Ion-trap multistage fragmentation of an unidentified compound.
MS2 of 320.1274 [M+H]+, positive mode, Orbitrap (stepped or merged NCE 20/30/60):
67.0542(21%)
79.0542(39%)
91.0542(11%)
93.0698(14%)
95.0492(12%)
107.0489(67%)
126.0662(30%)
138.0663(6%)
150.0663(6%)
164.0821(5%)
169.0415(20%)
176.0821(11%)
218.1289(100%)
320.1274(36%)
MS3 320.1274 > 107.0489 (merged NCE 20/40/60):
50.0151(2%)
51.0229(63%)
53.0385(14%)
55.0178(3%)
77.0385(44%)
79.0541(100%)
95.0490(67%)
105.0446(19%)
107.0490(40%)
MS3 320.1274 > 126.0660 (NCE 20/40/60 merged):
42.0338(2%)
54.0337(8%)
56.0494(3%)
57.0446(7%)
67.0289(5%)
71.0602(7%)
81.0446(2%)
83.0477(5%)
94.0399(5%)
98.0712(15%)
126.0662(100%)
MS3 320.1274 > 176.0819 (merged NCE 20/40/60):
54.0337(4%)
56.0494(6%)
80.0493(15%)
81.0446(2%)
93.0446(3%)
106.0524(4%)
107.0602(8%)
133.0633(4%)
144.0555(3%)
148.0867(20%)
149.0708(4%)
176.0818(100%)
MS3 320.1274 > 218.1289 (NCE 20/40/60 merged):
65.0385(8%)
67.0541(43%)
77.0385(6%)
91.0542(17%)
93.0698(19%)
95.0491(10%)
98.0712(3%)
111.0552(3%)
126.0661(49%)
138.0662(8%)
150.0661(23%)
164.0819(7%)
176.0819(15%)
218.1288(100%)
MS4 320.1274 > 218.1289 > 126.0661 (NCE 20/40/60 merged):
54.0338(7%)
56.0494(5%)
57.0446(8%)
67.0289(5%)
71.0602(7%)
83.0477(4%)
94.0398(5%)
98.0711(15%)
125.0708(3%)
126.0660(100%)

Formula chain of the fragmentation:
C15H19ClN5O+ -(C10H11ClN2)-> C5H8N3O+
C15H19ClN5O+ -(C6H9ClN2)-> C9H10N3O+
C15H19ClN5O+ -(C3H3ClN2)-> C12H16N3O+ -(C7H8)-> C5H8N3O+
1. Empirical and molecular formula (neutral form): C15H18ClN5O
2. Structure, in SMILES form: Cn1ccnc(N2C3CCC2CC(n2cc(Cl)cn2)C3)c1=O
